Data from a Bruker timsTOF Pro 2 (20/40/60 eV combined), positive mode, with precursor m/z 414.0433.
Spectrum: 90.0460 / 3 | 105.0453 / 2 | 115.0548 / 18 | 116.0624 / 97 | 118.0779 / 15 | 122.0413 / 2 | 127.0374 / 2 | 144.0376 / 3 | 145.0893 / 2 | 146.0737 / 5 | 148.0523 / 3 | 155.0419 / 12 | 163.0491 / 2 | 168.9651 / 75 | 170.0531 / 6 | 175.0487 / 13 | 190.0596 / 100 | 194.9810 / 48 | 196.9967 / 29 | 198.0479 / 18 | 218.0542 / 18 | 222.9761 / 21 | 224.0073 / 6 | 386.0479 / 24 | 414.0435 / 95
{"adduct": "[M+H]+", "formula": "C17H15BrF3N3O", "fragments": "386.0479 C16H16BrF3N3+, 222.9761 C10H8BrO+, 218.0542 C8H7F3N3O+, 198.0479 C8H6F2N3O+, 190.0596 C7H7F3N3+, 175.0487 C7H6F3N2+, 168.9651 C7H6Br+, 155.0419 C7H5F2N2+", "smiles": "O=C(N1CCc2[nH]nc(C(F)(F)F)c2C1)C1(c2ccc(Br)cc2)CC1", "name": "5-[1-(4-bromophenyl)cyclopropanecarbonyl]-3-(trifluoromethyl)-1H,4H,5H,6H,7H-pyrazolo[4,3-c]pyridine"}
